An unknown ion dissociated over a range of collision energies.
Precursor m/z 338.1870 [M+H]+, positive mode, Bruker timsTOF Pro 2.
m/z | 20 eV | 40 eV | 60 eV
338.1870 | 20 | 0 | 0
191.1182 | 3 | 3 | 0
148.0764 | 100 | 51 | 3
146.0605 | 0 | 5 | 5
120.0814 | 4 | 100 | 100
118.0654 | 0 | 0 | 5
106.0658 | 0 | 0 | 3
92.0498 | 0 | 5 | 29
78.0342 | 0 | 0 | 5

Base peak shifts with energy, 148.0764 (C9H10NO+) first, then 120.0814 (C8H10N+) at the top of the ramp.
Formula	C20H23N3O2
Name	N,N-dimethyl-1-[4-(pyridin-2-yl)butanoyl]-2,3-dihydro-1H-indole-5-carboxamide
Smiles	CN(C)C(=O)c1ccc2c(c1)CCN2C(=O)CCCc1ccccn1
